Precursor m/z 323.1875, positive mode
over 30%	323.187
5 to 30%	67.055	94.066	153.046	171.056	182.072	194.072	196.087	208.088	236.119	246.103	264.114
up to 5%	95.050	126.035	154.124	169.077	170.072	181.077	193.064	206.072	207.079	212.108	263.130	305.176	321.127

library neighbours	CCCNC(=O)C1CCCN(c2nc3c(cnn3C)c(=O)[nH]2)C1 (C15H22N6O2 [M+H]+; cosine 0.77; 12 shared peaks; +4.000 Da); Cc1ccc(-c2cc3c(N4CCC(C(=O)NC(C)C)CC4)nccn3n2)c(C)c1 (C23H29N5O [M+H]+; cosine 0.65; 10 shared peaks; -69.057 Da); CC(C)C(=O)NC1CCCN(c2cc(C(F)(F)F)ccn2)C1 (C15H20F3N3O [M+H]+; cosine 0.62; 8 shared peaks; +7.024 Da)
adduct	[M+H]+
neutral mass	322.1794
formula	C19H22N4O
precursor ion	C19H23N4O+
fragments	264.114 C16H14N3O+; 236.119 C15H14N3+; 208.088 C13H10N3+; 182.072 C11H8N3+; 153.046 C10H5N2+
smiles	CCCNC(=O)C1CCCN(c2cc(C#N)c3ccccc3n2)C1
instrument	Bruker timsTOF Pro 2
collision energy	20/40/60 eV combined
ccs	180.5
